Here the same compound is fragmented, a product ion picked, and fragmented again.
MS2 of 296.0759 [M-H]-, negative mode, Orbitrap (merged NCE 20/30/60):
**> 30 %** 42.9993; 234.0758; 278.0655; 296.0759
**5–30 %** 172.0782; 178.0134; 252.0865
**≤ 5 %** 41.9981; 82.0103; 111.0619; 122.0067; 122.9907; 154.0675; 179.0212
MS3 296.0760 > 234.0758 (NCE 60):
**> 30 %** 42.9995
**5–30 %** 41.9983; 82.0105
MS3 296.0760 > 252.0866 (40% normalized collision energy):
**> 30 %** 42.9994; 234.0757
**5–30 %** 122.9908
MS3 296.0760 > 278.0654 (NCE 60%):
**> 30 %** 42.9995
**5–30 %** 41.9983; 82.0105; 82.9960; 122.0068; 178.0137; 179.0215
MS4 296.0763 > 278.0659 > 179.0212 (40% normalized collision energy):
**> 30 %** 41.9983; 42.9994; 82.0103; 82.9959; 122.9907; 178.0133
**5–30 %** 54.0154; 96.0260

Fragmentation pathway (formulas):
C12H15BNO5S- -(CH2O3)-> C11H13BNO2S-
C12H15BNO5S- -(CO2)-> C11H15BNO3S-
C12H15BNO5S- -(H2O)-> C12H13BNO4S- -(C5H7O2)-> C7H6BNO2S-
1. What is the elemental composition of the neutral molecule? C12H16BNO5S
2. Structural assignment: O=C(O)CC1CCC(NC(=O)Cc2cccs2)B(O)O1
3. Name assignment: Vaborbactam
